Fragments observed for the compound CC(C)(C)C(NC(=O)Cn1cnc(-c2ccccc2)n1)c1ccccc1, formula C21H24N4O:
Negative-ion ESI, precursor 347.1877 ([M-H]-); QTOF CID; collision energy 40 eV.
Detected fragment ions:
**s, >30%** 144.057 [C8H6N3-]
**m, 5-30%** 102.035 [C7H4N-],116.050 [C8H6N-],158.070 [C9H8N3-]
